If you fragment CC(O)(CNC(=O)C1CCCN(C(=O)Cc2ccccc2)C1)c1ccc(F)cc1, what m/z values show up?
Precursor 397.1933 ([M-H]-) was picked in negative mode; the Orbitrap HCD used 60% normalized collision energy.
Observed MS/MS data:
41.9981	12	CNO-
70.0293	16	C3H4NO-
72.0450	17	C3H6NO-
91.0547	3	C7H7-
95.0297	10	C6H4F-
96.0449	4	C5H6NO-
98.0242	21	C4H4NO2-
108.0451	4	C6H6NO-
110.0606	6	C6H8NO-
112.0763	4	C6H10NO-
114.0555	33	C5H8NO2-
117.0341	5	C8H5O-
126.0555	8	C6H8NO2-
127.0869	5	C6H11N2O-
137.0403	15	C8H6FO-
141.1027	8	C7H13N2O-
150.0717	6	C9H9FN-
154.0867	6	C8H12NO2-
165.1027	14	C9H13N2O-
183.1131	100	C9H15N2O2-
